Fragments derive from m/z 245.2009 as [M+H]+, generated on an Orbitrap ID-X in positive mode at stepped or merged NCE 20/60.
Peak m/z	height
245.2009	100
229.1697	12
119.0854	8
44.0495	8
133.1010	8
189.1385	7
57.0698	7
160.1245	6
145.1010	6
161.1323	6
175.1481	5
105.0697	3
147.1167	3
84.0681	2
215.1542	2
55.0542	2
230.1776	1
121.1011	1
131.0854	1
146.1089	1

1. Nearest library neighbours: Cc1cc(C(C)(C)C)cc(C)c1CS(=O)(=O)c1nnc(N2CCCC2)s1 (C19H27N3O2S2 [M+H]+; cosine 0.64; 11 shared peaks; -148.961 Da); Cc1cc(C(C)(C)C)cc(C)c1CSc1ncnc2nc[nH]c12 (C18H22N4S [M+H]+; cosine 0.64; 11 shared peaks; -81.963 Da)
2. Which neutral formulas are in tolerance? C16H24N2 (-1.3 ppm)
3. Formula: C16H24N2
4. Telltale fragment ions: 57.0698 = butyl cation
5. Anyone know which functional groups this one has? benzene ring
6. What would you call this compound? xylometazoline
7. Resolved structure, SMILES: c1(C(C)(C)C)cc(C)c(CC2=NCCN2)c(C)c1
